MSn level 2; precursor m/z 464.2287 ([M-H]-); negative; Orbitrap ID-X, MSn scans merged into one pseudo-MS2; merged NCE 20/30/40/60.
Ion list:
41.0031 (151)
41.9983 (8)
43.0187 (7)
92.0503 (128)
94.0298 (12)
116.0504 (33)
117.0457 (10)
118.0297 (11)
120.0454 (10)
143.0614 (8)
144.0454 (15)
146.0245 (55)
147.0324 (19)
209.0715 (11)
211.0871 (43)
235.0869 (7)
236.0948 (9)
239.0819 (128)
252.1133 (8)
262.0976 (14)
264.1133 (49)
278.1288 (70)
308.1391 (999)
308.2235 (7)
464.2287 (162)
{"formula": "C25H31N5O4", "smiles": "C1COCCN1c1cccc(C=CC(=O)c2ccc(NC(=O)NCCN3CCOCC3)cc2)n1"}
